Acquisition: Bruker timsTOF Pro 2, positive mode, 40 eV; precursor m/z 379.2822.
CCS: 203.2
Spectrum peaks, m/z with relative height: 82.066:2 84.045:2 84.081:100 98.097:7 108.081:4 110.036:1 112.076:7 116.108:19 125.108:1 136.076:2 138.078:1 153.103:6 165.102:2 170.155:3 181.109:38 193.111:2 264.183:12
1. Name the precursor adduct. [M+H]+
2. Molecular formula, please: C19H34N6O2
3. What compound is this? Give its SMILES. Cc1c(C(=O)NCC(C)(C)N2CC(C)OC(C)C2)nnn1C1CCNCC1
